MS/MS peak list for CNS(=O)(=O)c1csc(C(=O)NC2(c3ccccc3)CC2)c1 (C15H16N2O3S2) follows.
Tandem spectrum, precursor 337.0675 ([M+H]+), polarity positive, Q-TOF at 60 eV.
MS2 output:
> 126.9856[18]
> 115.0553[32] [C9H7+]
> 109.9829[13] [C5H2OS+]
> 91.0554[17] [C7H7+]
> 82.9961[100] [C4H3S+]
> 81.9883[46] [C4H2S+]
> 78.0350[9]
> 70.9967[11]
Collision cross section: 181.8
